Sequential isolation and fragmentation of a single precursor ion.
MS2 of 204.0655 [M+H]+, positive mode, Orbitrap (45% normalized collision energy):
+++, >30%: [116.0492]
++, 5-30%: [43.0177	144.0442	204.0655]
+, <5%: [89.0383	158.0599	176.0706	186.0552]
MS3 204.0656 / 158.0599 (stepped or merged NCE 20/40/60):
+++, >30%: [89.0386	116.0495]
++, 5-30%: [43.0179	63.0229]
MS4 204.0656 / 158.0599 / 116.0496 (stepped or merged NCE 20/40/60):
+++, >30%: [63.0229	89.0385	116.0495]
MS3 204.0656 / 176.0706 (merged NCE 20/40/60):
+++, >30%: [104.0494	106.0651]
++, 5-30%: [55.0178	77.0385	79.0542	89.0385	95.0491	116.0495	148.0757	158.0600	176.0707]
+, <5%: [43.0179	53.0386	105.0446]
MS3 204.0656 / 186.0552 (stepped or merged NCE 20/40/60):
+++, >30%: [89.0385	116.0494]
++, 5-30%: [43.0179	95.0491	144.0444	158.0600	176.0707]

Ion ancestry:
C11H10NO3+, minus CH2O2 gives C10H8NO+, minus C2H2O gives C8H6N+
C11H10NO3+, minus CO gives C10H10NO2+
C11H10NO3+, minus H2O gives C11H8NO2+
FORMULA	C11H9NO3
SMILES	Cc1oc(-c2ccccc2)nc1C(=O)O
